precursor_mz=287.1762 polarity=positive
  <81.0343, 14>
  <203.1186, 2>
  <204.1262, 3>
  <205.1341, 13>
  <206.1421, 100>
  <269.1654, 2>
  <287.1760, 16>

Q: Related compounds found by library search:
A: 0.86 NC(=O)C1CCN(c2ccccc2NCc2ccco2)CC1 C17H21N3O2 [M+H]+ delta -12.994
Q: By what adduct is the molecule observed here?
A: [M+H]+
Q: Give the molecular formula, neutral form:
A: C17H22N2O2
Q: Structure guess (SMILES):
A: OCC1CCN(c2ccccc2NCc2ccco2)CC1
Q: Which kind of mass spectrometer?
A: Bruker timsTOF Pro 2
Q: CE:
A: 20 eV
Q: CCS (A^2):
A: 162.3
